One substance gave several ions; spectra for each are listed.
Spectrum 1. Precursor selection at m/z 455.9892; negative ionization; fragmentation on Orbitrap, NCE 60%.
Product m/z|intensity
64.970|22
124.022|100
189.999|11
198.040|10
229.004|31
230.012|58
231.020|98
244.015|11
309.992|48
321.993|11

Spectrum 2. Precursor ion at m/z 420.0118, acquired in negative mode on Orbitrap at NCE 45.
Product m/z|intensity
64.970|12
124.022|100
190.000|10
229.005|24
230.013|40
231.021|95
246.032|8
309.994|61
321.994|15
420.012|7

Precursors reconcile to 421.0198 from 455.9892 as [M+Cl]-; 421.0191 from 420.0118 as [M-H]-.
FORMULA	C15H14F3N3O2S3
FRAGMENTS	from the [M-H]- precursor, 321.994 C10H7F3N3O2S2-, 309.994 C9H7F3N3O2S2-, 231.021 C9H6F3N2S-, 229.005 C9H4F3N2S-, 124.022 C6H6NS-
NAME	2-METHYL-N-[2-(THIOPHEN-2-YL)ETHYL]-5-[5-(TRIFLUOROMETHYL)-1H-PYRAZOL-3-YL]THIOPHENE-3-SULFONAMIDE
SMILES	Cc1sc(-c2cc(C(F)(F)F)[nH]n2)cc1S(=O)(=O)NCCc1cccs1
